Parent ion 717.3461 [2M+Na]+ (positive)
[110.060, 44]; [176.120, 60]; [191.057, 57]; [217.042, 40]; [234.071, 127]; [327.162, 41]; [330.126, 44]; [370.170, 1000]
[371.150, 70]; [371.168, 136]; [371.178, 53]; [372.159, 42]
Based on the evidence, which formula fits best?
C17H25N5OS
Substructure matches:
urea, pyrazole, thiazole
Molecular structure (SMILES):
Cc1csc(C(NC(=O)NC(C)c2cnn(C(C)C)c2)C2CC2)n1
Instrument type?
Bruker timsTOF Pro 2
Which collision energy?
60 eV
Collision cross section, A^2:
268.1
